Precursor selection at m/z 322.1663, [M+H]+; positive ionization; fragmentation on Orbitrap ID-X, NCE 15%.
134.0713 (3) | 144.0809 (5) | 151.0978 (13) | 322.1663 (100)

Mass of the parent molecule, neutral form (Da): 321.1590
Top-ranked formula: C18H19N5O
How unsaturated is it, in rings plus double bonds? 12
Structure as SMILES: Cn1cc(CC(=O)N2CC(Nc3ncccn3)C2)c2ccccc21
